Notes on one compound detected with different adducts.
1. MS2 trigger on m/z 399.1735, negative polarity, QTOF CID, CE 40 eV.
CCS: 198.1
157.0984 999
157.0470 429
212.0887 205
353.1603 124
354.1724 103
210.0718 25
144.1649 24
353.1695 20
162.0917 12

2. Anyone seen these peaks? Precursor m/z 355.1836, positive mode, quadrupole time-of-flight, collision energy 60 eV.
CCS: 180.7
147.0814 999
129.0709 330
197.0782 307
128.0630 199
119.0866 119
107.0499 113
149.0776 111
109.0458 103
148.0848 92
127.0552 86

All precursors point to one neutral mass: 354.1753 from 399.1735 as [M+HCOO]-, 354.1763 from 355.1836 as [M+H]+.
Question: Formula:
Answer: C18H24F2N2O3
Question: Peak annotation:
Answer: from the [M+H]+ precursor, 197.0782 C11H11F2O+
Question: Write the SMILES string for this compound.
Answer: N(C(=O)NCC1CCOCC1)C1CCCc2cc(OC(F)F)ccc21
